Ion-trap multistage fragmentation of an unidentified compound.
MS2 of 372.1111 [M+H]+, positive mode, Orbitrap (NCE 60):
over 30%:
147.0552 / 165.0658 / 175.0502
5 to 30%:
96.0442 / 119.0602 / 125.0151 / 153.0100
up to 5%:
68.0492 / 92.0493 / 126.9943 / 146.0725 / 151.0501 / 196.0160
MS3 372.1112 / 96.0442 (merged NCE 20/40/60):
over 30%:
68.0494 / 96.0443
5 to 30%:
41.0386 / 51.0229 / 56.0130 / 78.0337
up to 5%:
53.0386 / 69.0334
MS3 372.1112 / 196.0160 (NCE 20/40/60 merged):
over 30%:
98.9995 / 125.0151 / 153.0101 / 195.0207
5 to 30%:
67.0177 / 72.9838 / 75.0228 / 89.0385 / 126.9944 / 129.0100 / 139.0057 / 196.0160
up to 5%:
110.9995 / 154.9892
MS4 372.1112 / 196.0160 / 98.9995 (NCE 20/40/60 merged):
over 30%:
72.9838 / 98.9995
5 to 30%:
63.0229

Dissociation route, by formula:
C19H19ClN3O3+, minus C14H13ClN2O2 gives C5H6NO+
C19H19ClN3O3+, minus C10H12N2O gives C9H7ClNO2+, minus C4H3NO2 gives C5H4Cl+
FORMULA: C19H18ClN3O3
SMILES: Cn1c(=O)[nH]c2cc(C(=O)N3CCC(Oc4ccccc4Cl)C3)ccc21
